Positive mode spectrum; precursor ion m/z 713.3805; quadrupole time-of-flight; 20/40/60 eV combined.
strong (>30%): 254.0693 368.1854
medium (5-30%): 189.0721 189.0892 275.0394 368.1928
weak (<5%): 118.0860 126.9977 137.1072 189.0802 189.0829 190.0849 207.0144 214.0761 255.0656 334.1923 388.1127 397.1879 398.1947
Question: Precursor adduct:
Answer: [2M+Na]+
Question: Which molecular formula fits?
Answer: C18H24FN5O
Question: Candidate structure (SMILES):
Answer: CN1CCCN(C(=O)NC(c2ccccc2F)c2nccn2C)CC1
Question: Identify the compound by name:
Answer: N-[(2-fluorophenyl)(1-methyl-1H-imidazol-2-yl)methyl]-4-methyl-1,4-diazepane-1-carboxamide
